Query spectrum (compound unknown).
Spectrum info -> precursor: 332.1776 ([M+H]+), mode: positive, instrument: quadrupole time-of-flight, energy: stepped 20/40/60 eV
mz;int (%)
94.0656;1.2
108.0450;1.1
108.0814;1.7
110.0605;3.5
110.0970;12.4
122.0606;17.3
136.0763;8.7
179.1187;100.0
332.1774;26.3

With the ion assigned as [M+H]+, the free molecule has mass 332.1776 - 1.0073 = 331.1703.
Mass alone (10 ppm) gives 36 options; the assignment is C18H22FN3O2, error +2.2 ppm, RDBE 9.
Fragment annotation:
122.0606 C7H8NO+, loss of C11H15FN2O
110.0970 C7H12N+, loss of C11H11FN2O2
110.0605 C6H8NO+, loss of C12H15FN2O
Suggested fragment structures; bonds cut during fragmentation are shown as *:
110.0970 *C1CCN(C(*)C)CC1
Formula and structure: C18H22FN3O2; Cc1ccc(NC(=O)C(C)N2CCC(c3ncco3)CC2)cc1F
